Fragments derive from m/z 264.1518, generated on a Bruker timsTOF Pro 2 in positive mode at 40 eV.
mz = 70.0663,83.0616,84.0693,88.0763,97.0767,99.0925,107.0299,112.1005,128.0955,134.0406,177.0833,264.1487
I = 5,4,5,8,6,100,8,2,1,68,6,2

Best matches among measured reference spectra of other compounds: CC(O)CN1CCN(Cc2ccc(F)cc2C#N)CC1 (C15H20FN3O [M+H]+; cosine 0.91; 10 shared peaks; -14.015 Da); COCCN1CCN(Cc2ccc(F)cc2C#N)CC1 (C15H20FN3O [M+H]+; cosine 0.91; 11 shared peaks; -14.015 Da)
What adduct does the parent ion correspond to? [M+H]+
Formula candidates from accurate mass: C12H23FNO2P (-2.0 ppm), C14H18FN3O (+4.3 ppm), C17H17N3 (+8.6 ppm), C9H18F5N3 (+9.3 ppm); 9 CHNOPSFCl formulas within 10 ppm
What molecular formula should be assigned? C14H18FN3O
What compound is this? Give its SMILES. c1(CN2CCN(CCO)CC2)ccc(F)cc1C#N
